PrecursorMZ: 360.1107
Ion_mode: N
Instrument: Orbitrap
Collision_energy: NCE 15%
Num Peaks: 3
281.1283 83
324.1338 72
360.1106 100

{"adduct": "[M+Cl]-", "formula": "C18H19N3O3", "fragments": "324.1338 C18H18N3O3-; 281.1283 C17H17N2O2-", "smiles": "O1CC(NC(=O)Nc2cccc(C(=O)N(C)C)c2)c2ccccc21"}
